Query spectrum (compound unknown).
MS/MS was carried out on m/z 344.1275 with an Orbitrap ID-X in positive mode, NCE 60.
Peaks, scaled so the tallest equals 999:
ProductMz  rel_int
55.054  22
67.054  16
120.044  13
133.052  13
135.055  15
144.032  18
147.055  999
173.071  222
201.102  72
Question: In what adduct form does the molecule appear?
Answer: [M+H]+
Question: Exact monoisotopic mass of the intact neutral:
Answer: 343.1200
Question: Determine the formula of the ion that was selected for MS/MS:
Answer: C17H19ClN5O+
Question: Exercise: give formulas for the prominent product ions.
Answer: 201.102 C12H13N2O+; 173.071 C10H9N2O+; 147.055 C8H7N2O+
Question: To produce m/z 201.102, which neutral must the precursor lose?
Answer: C5H6ClN3
Question: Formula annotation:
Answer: C17H18ClN5O
Question: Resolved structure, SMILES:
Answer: CN(c1ncc(Cl)cn1)C1CCN(c2nc3ccccc3o2)CC1
